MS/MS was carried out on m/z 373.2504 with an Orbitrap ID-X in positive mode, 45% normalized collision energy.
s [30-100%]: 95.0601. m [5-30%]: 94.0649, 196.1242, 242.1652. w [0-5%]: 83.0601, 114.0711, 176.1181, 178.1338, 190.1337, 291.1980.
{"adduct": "[M+H]+", "formula": "C20H29FN6", "smiles": "C1(CN(C)c2nc(C)nc3c2CCCC3)CC(F)CN1Cc1nccn1C"}
